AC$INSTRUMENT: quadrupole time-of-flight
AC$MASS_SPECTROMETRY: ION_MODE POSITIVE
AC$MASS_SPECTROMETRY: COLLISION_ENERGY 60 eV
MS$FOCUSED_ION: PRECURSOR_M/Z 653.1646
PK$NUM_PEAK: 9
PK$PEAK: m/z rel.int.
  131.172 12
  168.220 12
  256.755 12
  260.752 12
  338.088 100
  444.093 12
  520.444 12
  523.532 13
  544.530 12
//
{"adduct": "[2M+Na]+", "neutral_mass": "315.0887", "formula": "C15H14ClN5O"}
